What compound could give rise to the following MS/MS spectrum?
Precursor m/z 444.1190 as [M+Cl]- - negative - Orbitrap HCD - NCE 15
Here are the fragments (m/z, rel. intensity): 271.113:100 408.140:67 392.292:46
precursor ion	C24H21ClF2NO3-
neutral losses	ClH (hydrogen chloride) to 408.140
formula	C24H21F2NO3
rdbe	14
class	Beta lactams
name	Ezetimibe
smiles	O=C1C(CCC(O)c2ccc(F)cc2)C(c2ccc(O)cc2)N1c1ccc(F)cc1
